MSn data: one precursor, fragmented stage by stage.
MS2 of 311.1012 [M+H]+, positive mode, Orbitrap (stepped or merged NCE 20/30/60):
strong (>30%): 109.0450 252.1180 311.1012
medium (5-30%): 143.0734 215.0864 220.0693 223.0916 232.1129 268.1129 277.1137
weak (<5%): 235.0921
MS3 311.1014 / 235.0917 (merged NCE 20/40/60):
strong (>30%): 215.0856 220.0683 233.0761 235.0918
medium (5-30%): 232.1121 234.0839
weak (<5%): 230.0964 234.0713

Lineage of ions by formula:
C18H16FN2S+, minus CH4N2S gives C17H12F+
formula	C18H15FN2S
smiles	Fc1ccc(C2NC(=S)NC3=C2CCc2ccccc23)cc1
